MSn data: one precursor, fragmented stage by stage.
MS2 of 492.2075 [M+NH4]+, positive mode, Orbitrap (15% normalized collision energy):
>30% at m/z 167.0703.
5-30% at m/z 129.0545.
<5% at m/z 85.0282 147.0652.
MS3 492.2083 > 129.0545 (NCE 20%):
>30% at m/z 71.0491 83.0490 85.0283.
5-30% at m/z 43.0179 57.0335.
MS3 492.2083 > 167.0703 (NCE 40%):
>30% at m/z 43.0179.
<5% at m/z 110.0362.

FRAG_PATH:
C21H34NO12+ -(C15H25NO9)-> C6H9O3+
C21H34NO12+ -(C12H23NO9)-> C9H11O3+
{"formula": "C21H30O12", "smiles": "c1cc(C(C)=O)cc(OC)c1OC1OC(COC2OC(C)C(O)C(O)C2O)C(O)C(O)C1O"}
